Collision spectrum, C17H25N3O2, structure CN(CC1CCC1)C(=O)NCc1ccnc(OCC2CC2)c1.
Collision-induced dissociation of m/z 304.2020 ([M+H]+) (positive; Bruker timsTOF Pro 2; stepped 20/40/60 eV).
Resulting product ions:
Abundant, >30% at m/z 151.051 [C7H7N2O2+], 250.156 [C13H20N3O2+], 304.202 [C17H26N3O2+].
Less abundant, 5-30% at m/z 69.070 [C5H9+], 100.112 [C6H14N+], 133.040 [C7H5N2O+], 205.098 [C11H13N2O2+].
Low abundance, <5% at m/z 80.050 [C5H6N+], 90.034 [C6H4N+], 108.045 [C6H6NO+], 109.053 [C6H7NO+], 182.093 [C8H12N3O2+].
